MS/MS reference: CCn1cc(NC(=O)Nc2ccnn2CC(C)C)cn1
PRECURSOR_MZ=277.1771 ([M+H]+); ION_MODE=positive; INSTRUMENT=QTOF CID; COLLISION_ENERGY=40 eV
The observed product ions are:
strong (>30%): 84.0557 [C3H6N3+] 110.0356 [C4H4N3O+] 112.0874 [C5H10N3+]
medium (5-30%): 68.0499 85.0766 95.0605 [C5H7N2+] 138.0668 [C6H8N3O+] 166.0985 [C8H12N3O+]
weak (<5%): 82.0403 [C3H4N3+] 140.1186 [C7H14N3+]
Collision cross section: 164.7
